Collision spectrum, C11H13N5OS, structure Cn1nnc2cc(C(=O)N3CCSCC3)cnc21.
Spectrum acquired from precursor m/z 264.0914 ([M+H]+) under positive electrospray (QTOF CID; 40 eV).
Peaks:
78.0341 111 C5H4N+
105.0456 171
133.0400 313
133.0517 105 C6H5N4+
134.0592 348
135.0672 133 C6H7N4+
163.0624 999 C7H7N4O+
264.0923 362 C11H14N5OS+
Collision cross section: 161.8
